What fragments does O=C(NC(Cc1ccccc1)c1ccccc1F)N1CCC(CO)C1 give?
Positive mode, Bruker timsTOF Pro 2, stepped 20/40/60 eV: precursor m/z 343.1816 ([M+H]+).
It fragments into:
> 30 %: 102.0920 [C5H12NO+]	121.0451 [C8H6F+]	145.0980 [C6H13N2O2+]	178.0775 [C14H10+]	179.0862	199.0924 [C14H12F+]	343.1825 [C20H24FN2O2+]
5–30 %: 184.0687
